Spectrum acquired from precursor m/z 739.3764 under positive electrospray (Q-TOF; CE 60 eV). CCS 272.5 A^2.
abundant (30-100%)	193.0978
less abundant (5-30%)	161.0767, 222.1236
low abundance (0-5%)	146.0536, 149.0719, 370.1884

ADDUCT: [2M+H]+
FORMULA: C21H24FN3O2
GROUPS: amide; benzene ring; pyrazole; aryl fluoride
SMILES: CC1Cc2c(C(=O)N3CC=C(c4ccccc4F)CC3)nn(C)c2C(C)O1
